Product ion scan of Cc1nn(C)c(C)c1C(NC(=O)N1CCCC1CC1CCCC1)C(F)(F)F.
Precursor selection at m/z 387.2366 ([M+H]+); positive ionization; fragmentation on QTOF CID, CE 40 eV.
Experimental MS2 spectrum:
81.0705 3 C6H9+
98.0607 5 C5H8NO+
111.0926 20 C6H11N2+
154.1600 5 C10H20N+
180.1392 6 C11H18NO+
191.0800 72 C8H10F3N2+
214.0792 3 C9H10F2N3O+
234.0856 100 C9H11F3N3O+
